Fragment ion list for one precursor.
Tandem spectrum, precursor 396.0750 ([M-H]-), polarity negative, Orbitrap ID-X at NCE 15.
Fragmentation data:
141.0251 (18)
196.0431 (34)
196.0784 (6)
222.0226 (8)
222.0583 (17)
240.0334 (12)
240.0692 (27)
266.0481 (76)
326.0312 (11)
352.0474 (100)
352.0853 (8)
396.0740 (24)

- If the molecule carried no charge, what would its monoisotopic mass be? 397.0831
- Give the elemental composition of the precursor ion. C17H18NO8S-
- Peak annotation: 352.0474 C15H14NO7S-; 266.0481 C12H12NO4S-; 196.0431 C9H10NO2S-
- Looking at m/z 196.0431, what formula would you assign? C9H10NO2S-
- Going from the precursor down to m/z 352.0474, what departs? C2H4O
- Composition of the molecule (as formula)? C17H19NO8S
- Degrees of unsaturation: 9
- Assigned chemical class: Carboxylic acids and derivatives / Amino acids, peptides, and analogues
- What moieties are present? ester, lactam, alcohol, thioether
- In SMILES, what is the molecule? Cc1oc(=O)oc1COC(=O)C1=C(C2CCCO2)SC2C(C(C)O)C(=O)N12
- So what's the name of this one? Faropenem daloxate
